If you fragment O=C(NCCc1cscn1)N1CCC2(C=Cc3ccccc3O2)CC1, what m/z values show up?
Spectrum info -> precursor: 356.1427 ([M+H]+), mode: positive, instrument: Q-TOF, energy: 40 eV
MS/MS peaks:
low (<5%): 96.0813 / 157.0247 / 159.0803 / 185.0963. mid (5-30%): 85.0107 / 107.0494 / 144.0571 / 145.0651 / 157.0652 / 173.0968 / 202.1231. high (>30%): 112.0220 / 155.0278 / 200.0712.
Ion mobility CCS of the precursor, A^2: 189.3
